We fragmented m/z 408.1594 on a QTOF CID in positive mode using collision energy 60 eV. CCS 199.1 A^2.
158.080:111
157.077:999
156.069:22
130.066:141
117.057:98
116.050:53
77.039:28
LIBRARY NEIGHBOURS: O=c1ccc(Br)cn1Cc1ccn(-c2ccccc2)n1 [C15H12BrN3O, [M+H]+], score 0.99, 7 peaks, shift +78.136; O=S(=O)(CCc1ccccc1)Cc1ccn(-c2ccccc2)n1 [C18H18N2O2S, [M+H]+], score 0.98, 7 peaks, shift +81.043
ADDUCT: [M+H]+
FORMULA: C22H22ClN5O
PRECURSOR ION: C22H23ClN5O+
DIAGNOSTIC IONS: 77.039 = phenyl
SMILES: CCCN(Cc1ccn(-c2ccccc2)n1)Cc1nnc(-c2ccccc2Cl)o1
